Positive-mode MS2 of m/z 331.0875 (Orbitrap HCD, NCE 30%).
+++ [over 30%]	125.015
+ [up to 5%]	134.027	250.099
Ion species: [M+H]+
State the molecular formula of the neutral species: C14H19ClN2O3S
Deduced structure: CN(Cc1ccc(Cl)cc1)C(=O)CC1(C)CCS(=O)(=O)N1
